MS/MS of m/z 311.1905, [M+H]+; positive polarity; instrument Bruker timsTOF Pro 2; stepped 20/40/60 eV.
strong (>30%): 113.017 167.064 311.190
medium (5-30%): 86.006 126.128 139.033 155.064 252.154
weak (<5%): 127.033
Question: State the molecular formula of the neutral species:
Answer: C15H26N4OS
Question: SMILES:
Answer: CNC(=O)C(CC(C)C)NC1CCN(c2nccs2)CC1
